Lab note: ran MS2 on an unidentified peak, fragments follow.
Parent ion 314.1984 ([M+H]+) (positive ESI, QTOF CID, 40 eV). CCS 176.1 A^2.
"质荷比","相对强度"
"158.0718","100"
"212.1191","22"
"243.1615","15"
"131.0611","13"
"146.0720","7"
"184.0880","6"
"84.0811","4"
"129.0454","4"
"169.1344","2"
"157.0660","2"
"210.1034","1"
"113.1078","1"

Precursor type [M+H]+; M(neutral) = 314.1984 - 1.0073 = 313.1911 Da.
Mass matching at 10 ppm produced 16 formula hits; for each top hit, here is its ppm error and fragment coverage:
C14H24FN5O2 -0.9 ppm, 44%
C15H28N3O2P -2.5 ppm, 29%
C17H23N5O +2.8 ppm, 100%
C9H27N7O3S +4.8 ppm, 29%
C12H23F4N5 +6.9 ppm, 25%
Most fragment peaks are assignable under C17H23N5O, so it is kept (+2.8 ppm, RDBE 9).
Assign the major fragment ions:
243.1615 C14H19N4+, loss of C3H5NO
212.1191 C13H14N3+, loss of C4H10N2O
184.0880 C11H10N3+, loss of C6H14N2O
158.0718 C9H8N3+, loss of C8H16N2O
146.0720 C8H8N3+, loss of C9H16N2O
131.0611 C8H7N2+, loss of C9H17N3O
129.0454 C8H5N2+, loss of C9H19N3O
84.0811 C5H10N+, loss of C12H14N4O; tetrahydropyridinium (piperidine type)
Substructures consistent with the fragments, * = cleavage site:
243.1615 *N(C)C1CCN(c2ncnc3ccccc23)CC1
212.1191 *C1CCN(c2ncnc3ccccc23)CC1
146.0720 *N(*)c1ncnc2ccccc12
131.0611 *c1ncnc2ccccc12
Solution: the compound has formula C17H23N5O and SMILES CCNC(=O)N(C)C1CCN(c2ncnc3ccccc23)CC1.
